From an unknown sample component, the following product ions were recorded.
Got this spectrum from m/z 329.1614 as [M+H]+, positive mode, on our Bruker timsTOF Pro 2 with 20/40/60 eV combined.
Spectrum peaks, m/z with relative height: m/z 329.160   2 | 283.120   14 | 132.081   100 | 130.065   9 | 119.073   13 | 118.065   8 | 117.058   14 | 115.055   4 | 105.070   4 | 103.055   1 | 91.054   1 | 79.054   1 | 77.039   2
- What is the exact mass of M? 328.1535
- Formula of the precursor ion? C17H21N4O3+
- MS2 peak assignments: 283.120 C15H15N4O2+; 132.081 C9H10N+; 117.058 C8H7N+
- What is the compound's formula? C17H20N4O3
- rdbe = 10
- Substructures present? ester; amide; aniline nitrogen; benzene ring; pyrazole
- Which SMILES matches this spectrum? CCOC(=O)c1cnn(C)c1NC(=O)CN1CCc2ccccc21
